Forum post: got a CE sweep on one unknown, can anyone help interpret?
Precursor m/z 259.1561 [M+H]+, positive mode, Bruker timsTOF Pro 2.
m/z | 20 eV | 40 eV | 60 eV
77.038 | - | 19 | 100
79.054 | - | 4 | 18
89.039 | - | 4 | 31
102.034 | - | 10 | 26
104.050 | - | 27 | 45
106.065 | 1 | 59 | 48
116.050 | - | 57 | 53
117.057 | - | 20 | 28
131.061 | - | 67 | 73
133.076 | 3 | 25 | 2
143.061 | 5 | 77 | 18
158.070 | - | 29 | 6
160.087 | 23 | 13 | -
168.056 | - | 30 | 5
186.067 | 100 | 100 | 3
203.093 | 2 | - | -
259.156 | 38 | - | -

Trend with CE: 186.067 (C10H8N3O+) dominant early, 77.038 (C6H5+) dominant late.
Annotate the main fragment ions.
186.067 C10H8N3O+, 168.056 C10H6N3+, 160.087 C9H10N3+, 143.061 C9H7N2+, 79.054 C6H7+, 77.038 C6H5+
What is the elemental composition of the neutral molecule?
C14H18N4O
Proposed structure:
c1nn(-c2ccccc2)cc1NC(=O)NC(C)CC
State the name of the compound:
3-(butan-2-yl)-1-(1-phenyl-1H-pyrazol-4-yl)urea
